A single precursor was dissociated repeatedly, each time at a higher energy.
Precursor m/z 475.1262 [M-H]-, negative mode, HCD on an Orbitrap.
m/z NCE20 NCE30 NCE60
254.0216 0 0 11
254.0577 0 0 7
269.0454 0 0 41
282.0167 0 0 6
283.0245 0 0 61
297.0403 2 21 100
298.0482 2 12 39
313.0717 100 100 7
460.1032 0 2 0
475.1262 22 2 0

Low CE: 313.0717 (C17H13O6-) most intense. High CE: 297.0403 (C16H9O6-) most intense.
FORMULA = C23H24O11
CLASS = Phenylpropanoids and polyketides / Flavonoids
SMILES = COc1ccc(-c2cc(=O)c3c(O)c(OC)c(OC4OC(CO)C(O)C(O)C4O)cc3o2)cc1
NAME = linaroside
